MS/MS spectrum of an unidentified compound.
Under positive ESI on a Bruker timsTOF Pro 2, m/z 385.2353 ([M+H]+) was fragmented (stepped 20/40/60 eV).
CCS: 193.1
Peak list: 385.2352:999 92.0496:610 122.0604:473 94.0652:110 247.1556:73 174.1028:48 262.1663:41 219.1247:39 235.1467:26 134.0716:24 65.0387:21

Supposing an [M+H]+ ion, M works out to 385.2353 - 1.0073 = 384.2280 Da.
Entry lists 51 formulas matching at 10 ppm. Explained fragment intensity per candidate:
C17H29FN6O3 -1.3 ppm, 100%
C20H28N6O2 +1.7 ppm, 100%
C18H33N4O3P -2.6 ppm, 100%
Rather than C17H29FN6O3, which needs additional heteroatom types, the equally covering C20H28N6O2 is selected (+1.7 ppm, RDBE 10).
Explaining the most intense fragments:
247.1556 C13H19N4O+, loss of C7H10N2O
174.1028 C10H12N3+, loss of C10H17N3O2
122.0604 C7H8NO+, loss of C13H21N5O
94.0652 C6H8N+, loss of C14H21N5O2
92.0496 C6H6N+, loss of C14H23N5O2
Annotated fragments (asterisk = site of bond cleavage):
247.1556 *C1CCN(c2nc(C(=O)N(C)C)nc(C)c2C)C1
122.0604 *Cc1cccnc1OC
94.0652 *Cc1cccnc1*
92.0496 *Cc1cccnc1*
In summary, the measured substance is COc1ncccc1CNC1CCN(c2nc(C(=O)N(C)C)nc(C)c2C)C1, of composition C20H28N6O2.
